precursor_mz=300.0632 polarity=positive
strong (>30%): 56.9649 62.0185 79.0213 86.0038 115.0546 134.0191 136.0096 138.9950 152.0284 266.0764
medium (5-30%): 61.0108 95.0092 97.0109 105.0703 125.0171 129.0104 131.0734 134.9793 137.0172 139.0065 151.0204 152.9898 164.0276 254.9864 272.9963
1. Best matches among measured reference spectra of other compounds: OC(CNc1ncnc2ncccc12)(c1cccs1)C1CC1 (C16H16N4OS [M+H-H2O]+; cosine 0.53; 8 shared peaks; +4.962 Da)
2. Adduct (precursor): [M+H-H2O]+
3. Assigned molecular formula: C15H15N3OS2
4. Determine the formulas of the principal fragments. 152.0284 C6H6N3S+; 151.0204 C6H5N3S+; 136.0096 C6H4N2S+; 134.0191 C8H6S+; 97.0109 C5H5S+
5. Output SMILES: OC(CNc1nc2cnccc2s1)(c1cccs1)C1CC1
6. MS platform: Orbitrap ID-X
7. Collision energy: 60% (normalized)
